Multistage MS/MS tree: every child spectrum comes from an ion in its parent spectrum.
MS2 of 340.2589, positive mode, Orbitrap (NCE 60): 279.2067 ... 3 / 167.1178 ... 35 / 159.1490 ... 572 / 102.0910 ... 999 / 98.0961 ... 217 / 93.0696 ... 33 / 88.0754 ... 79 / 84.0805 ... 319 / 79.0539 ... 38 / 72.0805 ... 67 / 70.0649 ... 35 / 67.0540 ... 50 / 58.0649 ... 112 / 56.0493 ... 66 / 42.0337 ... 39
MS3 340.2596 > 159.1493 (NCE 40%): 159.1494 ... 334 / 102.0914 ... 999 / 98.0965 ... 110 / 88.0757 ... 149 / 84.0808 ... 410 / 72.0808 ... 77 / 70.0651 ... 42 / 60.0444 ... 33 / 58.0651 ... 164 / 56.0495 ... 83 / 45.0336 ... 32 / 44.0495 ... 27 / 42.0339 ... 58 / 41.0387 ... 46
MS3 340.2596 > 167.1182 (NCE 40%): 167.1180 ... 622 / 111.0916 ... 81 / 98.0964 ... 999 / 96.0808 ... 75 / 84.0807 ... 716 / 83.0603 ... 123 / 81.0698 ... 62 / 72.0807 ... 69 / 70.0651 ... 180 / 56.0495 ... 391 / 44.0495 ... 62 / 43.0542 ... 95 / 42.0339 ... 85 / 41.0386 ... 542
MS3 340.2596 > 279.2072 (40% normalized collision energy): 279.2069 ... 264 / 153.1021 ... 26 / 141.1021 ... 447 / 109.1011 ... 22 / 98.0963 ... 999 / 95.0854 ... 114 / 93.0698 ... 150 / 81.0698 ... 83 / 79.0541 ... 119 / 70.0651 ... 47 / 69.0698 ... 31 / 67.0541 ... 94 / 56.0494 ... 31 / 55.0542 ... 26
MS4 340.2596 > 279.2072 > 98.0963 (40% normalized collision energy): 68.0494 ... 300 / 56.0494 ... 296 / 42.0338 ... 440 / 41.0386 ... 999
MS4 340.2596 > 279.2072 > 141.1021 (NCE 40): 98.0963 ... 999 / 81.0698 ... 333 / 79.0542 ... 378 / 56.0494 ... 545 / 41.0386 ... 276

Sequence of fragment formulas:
C18H34N3O3+ -(C10H15NO2)-> C8H19N2O+
C18H34N3O3+ -(C9H19NO2)-> C9H15N2O+
C18H34N3O3+ -(C2H7NO)-> C16H27N2O2+ -(C10H15NO2)-> C6H12N+
C18H34N3O3+ -(C2H7NO)-> C16H27N2O2+ -(C9H14O)-> C7H13N2O+
1. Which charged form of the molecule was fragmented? [M+H]+
2. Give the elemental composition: C18H33N3O3
3. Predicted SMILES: CC1CN(C(=O)NCC2CCOC3(CCC3)C2)CC(C)N1CCO
